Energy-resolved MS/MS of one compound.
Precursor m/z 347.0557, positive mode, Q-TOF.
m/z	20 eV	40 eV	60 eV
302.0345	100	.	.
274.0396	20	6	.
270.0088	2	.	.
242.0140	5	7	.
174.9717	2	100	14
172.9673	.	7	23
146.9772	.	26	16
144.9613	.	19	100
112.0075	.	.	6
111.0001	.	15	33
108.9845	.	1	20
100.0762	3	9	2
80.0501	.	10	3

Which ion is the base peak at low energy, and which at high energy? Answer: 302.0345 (C13H14Cl2NO3+) and 144.9613 (C6H3Cl2+), respectively.
adduct: [M+H]+
formula: C14H16Cl2N2O4
smiles: COC1CC(C(N)=O)N(C(=O)COc2ccc(Cl)c(Cl)c2)C1
name: (2S,4S)-1-[2-(3,4-dichlorophenoxy)acetyl]-4-methoxypyrrolidine-2-carboxamide
